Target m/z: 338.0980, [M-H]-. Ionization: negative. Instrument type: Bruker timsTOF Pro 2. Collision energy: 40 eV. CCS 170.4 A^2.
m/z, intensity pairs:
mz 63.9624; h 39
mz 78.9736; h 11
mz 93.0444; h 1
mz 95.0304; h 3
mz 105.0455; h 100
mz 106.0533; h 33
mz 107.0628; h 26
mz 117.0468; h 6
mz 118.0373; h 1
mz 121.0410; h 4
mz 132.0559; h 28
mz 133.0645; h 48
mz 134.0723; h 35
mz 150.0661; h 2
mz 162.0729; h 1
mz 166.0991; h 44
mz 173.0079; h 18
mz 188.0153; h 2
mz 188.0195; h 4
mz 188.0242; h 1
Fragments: 173.0079 C7H6FO2S-; 166.0991 C8H12N3O-; 134.0723 C7H8N3-; 132.0559 C7H6N3-; 106.0533 C6H6N2-; 105.0455 C6H5N2-; 78.9736 HNO2S-; 63.9624 O2S-
Formula: C15H18FN3O3S
Rdbe: 8
Groups: methoxy; sulfonamide; benzene ring; pyrrolidine; imidazole; aryl fluoride
Smiles: COC1CC(c2ncc[nH]2)N(S(=O)(=O)Cc2ccc(F)cc2)C1
Name: 2-[(2S,4R)-1-[(4-fluorophenyl)methanesulfonyl]-4-methoxypyrrolidin-2-yl]-1H-imidazole
